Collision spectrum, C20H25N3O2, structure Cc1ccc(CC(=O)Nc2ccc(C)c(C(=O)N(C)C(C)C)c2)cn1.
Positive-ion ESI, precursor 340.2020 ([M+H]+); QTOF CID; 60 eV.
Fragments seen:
106.0659 999
107.0733 439
134.0610 289
77.0391 121
79.0548 110
239.1188 100
195.0944 92
196.1011 80
211.1230 43
92.0498 35
93.0576 33
194.0969 33
224.0948 32
118.0659 29
91.0546 27
132.0690 26
209.1080 24
212.1080 23
223.0872 23
